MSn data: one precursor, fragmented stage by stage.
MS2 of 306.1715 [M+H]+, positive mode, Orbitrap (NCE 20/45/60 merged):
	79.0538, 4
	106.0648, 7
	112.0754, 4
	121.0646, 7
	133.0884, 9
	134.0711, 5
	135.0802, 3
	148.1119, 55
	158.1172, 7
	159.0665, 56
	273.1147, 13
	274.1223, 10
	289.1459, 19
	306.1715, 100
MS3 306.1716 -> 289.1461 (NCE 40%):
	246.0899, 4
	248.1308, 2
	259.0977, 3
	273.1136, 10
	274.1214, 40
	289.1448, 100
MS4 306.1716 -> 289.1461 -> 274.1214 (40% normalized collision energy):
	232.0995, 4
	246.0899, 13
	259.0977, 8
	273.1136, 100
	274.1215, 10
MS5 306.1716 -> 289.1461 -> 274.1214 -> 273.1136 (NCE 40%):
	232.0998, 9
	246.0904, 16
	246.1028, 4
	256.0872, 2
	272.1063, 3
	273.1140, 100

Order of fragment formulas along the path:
C18H20N5+ -(H3N)-> C18H17N4+ -(CH3)-> C17H14N4+ -(H)-> C17H13N4+
Give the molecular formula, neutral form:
C18H19N5
Canonical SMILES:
CC(C)c1ccc(C2N=C(N)Nc3nc4ccccc4n32)cc1
